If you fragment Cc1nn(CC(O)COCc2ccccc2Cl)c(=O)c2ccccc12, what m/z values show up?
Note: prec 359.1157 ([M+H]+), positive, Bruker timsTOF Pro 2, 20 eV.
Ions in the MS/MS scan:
125.016, 47 <C7H6Cl+>
161.071, 8 <C9H9N2O+>
217.098, 100 <C12H13N2O2+>
341.106, 12 <C19H18ClN2O2+>
359.116, 16 <C19H20ClN2O3+>
